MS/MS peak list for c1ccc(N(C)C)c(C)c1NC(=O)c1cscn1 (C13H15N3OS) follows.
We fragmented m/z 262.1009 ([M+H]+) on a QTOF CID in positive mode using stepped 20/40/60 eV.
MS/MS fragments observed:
83.991 6 C3H2NS+
106.066 5 C7H8N+
111.986 32 C4H2NOS+
135.093 32 C8H11N2+
147.057 9
149.108 4 C9H13N2+
150.116 4 C9H14N2+
162.080 10 C9H10N2O+
177.104 4 C10H13N2O+
214.045 4 C11H8N3S+
219.083 5
229.068 17 C12H11N3S+
232.092 5 C12H14N3S+
244.091 5 C13H14N3S+
247.079 32 C12H13N3OS+
262.102 100 C13H16N3OS+
